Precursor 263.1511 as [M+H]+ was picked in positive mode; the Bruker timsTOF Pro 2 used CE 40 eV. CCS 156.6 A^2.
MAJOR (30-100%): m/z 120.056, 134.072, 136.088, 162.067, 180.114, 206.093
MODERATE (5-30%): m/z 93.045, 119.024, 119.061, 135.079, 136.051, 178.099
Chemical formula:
C13H18N4O2
Molecular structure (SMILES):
O=C(Nc1cccnc1N1CCOCC1)NC1CC1
Name:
3-cyclopropyl-1-[2-(morpholin-4-yl)pyridin-3-yl]urea
